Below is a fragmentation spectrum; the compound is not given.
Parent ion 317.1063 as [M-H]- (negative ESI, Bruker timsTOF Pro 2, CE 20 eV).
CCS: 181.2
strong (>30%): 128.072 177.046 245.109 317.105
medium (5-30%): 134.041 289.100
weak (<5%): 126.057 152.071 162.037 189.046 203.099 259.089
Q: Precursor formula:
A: C15H14FN4O3-
Q: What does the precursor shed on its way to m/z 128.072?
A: C9H4FN3O
Q: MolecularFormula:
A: C15H15FN4O3
Q: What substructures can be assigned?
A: carboxylic acid, amide, benzene ring, pyrrolidine, aryl fluoride
Q: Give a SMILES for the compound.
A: c1cc(F)ccc1-n1cc(C(=O)N2CCC(C)(C(=O)O)C2)nn1
Q: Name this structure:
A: 1-[1-(4-fluorophenyl)-1H-1,2,3-triazole-4-carbonyl]-3-methylpyrrolidine-3-carboxylic acid
